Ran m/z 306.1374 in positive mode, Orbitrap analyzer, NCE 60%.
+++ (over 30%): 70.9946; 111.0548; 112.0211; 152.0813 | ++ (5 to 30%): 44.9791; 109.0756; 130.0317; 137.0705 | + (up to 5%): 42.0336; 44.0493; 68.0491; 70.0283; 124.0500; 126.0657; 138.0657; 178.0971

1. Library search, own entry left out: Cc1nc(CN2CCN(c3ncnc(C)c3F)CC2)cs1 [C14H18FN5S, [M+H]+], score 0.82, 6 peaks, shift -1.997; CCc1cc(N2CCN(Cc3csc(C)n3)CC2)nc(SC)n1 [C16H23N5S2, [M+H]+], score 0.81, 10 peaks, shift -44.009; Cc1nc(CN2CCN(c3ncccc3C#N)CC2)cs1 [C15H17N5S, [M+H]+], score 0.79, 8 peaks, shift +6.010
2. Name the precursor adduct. [M+H]+
3. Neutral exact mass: 305.1310
4. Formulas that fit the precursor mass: C14H19N5OS (-3.0 ppm), C8H18F3N5O4 (-3.2 ppm), C14H25ClNO2P (-3.3 ppm), C15H25Cl2NO (-3.9 ppm), C10H21F2NO7 (+5.0 ppm); 15 CHNOPSFCl formulas within 5 ppm
5. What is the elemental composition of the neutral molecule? C14H19N5OS
6. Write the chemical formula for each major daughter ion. 152.0813 C7H10N3O+, 112.0211 C5H6NS+, 111.0548 C5H7N2O+
7. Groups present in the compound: methoxy, tertiary amine, piperazine, thiazole, pyrimidine
8. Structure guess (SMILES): COc1cc(N2CCN(Cc3csc(C)n3)CC2)ncn1
